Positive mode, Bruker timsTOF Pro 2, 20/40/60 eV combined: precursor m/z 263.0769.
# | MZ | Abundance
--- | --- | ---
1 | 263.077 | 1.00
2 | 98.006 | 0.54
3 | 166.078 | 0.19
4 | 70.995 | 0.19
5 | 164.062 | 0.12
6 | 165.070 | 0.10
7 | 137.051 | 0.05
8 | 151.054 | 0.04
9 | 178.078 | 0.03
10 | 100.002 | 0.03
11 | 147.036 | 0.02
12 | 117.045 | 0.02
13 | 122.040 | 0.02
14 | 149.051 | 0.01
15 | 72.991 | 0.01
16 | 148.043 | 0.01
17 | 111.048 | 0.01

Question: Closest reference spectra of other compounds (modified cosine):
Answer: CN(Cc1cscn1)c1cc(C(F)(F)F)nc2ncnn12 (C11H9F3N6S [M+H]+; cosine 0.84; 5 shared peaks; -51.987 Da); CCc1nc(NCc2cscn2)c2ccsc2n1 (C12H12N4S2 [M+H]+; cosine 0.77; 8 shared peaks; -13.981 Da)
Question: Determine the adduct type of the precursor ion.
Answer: [M+H]+
Question: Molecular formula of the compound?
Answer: C12H11FN4S
Question: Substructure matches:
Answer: benzene ring; imidazole; thiazole; aryl fluoride
Question: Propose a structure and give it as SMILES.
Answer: Cn1c(NCc2cscn2)nc2c(F)cccc21
